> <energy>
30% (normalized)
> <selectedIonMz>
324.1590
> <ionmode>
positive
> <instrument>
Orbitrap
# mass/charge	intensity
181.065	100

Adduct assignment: [M+H]+. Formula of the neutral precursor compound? C20H21NO3. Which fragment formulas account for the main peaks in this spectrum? 181.065 C13H9O+. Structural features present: ester, amide, benzene ring, pyrrolidine. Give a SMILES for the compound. CCOC(=O)C1CCCN1C(=O)c1ccc(-c2ccccc2)cc1.
